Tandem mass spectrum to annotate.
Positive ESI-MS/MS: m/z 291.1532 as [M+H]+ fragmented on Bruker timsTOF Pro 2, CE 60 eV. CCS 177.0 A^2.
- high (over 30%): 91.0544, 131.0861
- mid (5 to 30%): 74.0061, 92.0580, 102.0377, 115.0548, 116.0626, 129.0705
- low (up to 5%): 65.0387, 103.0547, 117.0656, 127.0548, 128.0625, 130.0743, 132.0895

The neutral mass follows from [M+H]+ as 291.1532 - 1.0073 = 290.1459 Da.
24 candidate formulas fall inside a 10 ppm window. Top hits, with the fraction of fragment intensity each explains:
C16H22N2OS +2.2 ppm, 94%
C9H19FN8S +7.5 ppm, 89%
C16H19FN2O2 +9.9 ppm, 86%
Best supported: C16H22N2OS, mass error +2.2 ppm, RDBE 7.
Reading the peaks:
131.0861 C10H11+, loss of C6H12N2OS
129.0705 C10H9+, loss of C6H14N2OS
128.0625 C10H8+, loss of C6H15N2OS
116.0626 C9H8+, loss of C7H15N2OS
115.0548 C9H7+, loss of C7H16N2OS
103.0547 C8H7+, loss of C8H16N2OS
102.0377 C4H8NS+, loss of C12H15NO
91.0544 C7H7+, loss of C9H16N2OS; benzyl/tropylium
74.0061 C2H4NS+, loss of C14H19NO
Which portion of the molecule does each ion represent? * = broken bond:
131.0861 *C1CC(C)c2ccccc21
129.0705 *C1CC(C)c2ccccc21
116.0626 *C1CC(*)c2ccccc21
115.0548 *C1CC(*)c2ccccc21
The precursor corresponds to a C16H22N2OS species with structure C1(NC(=O)CC2CSCCN2)CC(C)c2ccccc21.
